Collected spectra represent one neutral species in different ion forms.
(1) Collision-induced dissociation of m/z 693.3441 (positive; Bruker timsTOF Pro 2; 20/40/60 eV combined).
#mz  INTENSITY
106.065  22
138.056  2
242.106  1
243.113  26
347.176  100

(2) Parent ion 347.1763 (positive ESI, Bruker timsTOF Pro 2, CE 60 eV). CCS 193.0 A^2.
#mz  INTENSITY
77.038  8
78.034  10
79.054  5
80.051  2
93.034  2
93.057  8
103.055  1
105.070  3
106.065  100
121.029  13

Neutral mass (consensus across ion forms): 346.1684 from 693.3441 as [2M+H]+, 346.1690 from 347.1763 as [M+H]+
Formula	C22H22N2O2
Fragments	from the [2M+H]+ precursor, 347.176 C22H23N2O2+; 243.113 C14H15N2O2+; 106.065 C7H8N+
Smiles	c1(C(=O)NCCc2cccnc2)ccc(OC(C)c2ccccc2)cc1
